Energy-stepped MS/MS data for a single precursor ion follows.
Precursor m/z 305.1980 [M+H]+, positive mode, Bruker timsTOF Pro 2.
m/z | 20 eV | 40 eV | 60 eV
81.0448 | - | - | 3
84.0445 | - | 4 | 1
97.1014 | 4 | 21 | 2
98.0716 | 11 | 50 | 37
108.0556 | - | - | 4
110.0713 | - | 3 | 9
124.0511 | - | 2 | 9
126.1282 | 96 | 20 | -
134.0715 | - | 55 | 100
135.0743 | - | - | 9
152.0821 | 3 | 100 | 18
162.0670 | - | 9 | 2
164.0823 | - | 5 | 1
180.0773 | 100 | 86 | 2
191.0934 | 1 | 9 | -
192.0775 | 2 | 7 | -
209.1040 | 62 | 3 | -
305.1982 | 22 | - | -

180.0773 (C8H10N3O2+) dominates at low energy and 134.0715 (C7H8N3+) at high energy.
fragments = 209.1040 C9H13N4O2+, 180.0773 C8H10N3O2+, 152.0821 C7H10N3O+, 134.0715 C7H8N3+, 126.1282 C8H16N+, 98.0716 C4H8N3+, 97.1014 C7H13+
formula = C16H24N4O2
smiles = Cc1cc(NC(=O)C2CC(=O)N(C3CCCCCC3)C2)[nH]n1
